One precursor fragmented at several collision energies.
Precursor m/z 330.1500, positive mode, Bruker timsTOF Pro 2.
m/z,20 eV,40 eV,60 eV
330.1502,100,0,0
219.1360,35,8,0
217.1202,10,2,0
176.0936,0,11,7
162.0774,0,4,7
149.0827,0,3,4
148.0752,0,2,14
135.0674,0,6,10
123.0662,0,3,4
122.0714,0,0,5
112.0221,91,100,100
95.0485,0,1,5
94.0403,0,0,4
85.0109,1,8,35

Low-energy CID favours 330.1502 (C15H20N7S+), whereas high-energy CID favours 112.0221 (C5H6NS+).
{"adduct": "[M+H]+", "fragments": "219.1360 C10H15N6+, 176.0936 C8H10N5+, 112.0221 C5H6NS+", "formula": "C15H19N7S", "name": "1-[(4-methyl-1,3-thiazol-5-yl)methyl]-4-{2-methyl-[1,2,4]triazolo[1,5-a]pyrazin-5-yl}piperazine", "smiles": "Cc1nc2cncc(N3CCN(Cc4scnc4C)CC3)n2n1"}
